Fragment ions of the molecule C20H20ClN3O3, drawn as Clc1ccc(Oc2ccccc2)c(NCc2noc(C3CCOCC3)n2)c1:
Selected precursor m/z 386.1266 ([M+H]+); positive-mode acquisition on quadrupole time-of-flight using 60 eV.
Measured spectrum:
- big peaks [> 30 %]: 91.055 / 196.076 [C13H10NO+]
- mid-size peaks [5–30 %]: 180.033 [C8H7ClN3+] / 154.006 [C7H5ClNO+] / 164.014 / 99.000 [C5H4Cl+] / 126.995 [C6H4ClO+] / 181.041 / 153.022 / 137.003 / 214.042 [C13H9ClN+]
- small peaks [≤ 5 %]: 168.081 [C12H10N+] / 145.064 / 111.000 [C6H4Cl+]
